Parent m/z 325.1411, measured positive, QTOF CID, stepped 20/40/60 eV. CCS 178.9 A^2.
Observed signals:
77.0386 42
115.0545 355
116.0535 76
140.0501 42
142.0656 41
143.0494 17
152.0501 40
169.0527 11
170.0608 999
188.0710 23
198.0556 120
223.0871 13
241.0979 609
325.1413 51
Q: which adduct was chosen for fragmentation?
[M+H]+
Predicted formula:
C16H16N6O2
Can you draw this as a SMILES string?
CC(NC(=O)c1cc(Oc2ccccc2)ccn1)c1nnnn1C
